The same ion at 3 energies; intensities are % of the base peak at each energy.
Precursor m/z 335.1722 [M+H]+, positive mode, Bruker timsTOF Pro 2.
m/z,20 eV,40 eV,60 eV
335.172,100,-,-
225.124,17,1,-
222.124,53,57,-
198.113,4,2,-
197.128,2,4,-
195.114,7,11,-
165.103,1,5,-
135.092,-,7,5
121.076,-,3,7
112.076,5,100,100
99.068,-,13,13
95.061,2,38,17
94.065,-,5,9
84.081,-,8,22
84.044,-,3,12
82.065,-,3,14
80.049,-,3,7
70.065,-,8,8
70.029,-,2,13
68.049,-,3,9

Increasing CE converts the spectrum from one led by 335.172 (C16H23N4O4+) to one led by 112.076 (C6H10NO+).
FRAGMENTS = 225.124 C11H17N2O3+, 222.124 C11H16N3O2+, 195.114 C10H15N2O2+, 112.076 C6H10NO+, 95.061 C5H7N2+, 84.081 C5H10N+, 84.044 C4H6NO+, 82.065 C5H8N+
FORMULA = C16H22N4O4
SMILES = COCc1cc(CN2CC(C)OC(c3nc(C4CC4)no3)C2)no1
